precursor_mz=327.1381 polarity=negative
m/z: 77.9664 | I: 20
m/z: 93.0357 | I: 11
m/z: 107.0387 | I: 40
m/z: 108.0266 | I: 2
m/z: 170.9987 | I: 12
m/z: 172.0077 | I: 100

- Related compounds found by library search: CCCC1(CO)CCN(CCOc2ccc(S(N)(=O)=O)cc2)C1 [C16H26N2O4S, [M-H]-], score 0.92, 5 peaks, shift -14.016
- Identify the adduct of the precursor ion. [M-H]-
- Give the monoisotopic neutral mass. 328.1457
- Anyone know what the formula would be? C15H24N2O4S
- Canonical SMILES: NS(=O)(=O)c1ccc(OCCNC2(CCO)CCCC2)cc1
- MS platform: Bruker timsTOF Pro 2
- Energy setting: 40 eV
- Collision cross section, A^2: 176.4
